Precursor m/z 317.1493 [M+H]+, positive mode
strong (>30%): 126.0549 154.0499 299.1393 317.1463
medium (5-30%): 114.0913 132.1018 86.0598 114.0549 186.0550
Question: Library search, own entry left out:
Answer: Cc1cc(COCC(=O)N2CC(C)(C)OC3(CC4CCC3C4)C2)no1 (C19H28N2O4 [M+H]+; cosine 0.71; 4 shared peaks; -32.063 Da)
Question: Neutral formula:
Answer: C17H20N2O4
Question: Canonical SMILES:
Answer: O=C(Cc1cc(-c2ccccc2)on1)N1CCOCC1CCO
Question: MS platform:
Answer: Orbitrap ID-X
Question: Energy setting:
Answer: 20% (normalized)
